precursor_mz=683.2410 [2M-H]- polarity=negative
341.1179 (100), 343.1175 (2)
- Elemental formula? C15H22N2O5S
- MS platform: Bruker timsTOF Pro 2
- Energy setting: 20 eV
- CCS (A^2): 250.4
